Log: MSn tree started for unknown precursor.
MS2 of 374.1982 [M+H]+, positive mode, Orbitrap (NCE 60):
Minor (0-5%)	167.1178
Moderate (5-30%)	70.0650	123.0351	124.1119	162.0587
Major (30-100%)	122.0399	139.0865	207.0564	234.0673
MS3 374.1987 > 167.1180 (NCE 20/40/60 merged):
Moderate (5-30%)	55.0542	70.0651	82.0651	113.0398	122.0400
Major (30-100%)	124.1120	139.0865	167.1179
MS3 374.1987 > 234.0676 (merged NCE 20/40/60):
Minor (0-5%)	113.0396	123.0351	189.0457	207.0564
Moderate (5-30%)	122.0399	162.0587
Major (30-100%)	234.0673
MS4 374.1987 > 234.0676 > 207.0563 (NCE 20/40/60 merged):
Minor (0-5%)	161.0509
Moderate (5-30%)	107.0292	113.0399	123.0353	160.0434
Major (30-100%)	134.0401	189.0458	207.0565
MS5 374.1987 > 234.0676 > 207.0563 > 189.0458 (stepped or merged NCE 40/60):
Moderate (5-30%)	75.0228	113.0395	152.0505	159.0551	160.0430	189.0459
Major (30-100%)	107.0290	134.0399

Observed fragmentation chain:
C19H25FN5O2+ -(C10H10FN3O)-> C9H15N2O+
C19H25FN5O2+ -(C8H16N2)-> C11H9FN3O2+ -(CHN)-> C10H8FN2O2+ -(H2O)-> C10H6FN2O+
formula	C19H24FN5O2
smiles	NC(=O)C1CC(C(=O)N2CCC(N3CCCC3)C2)=NN1c1ccc(F)cc1
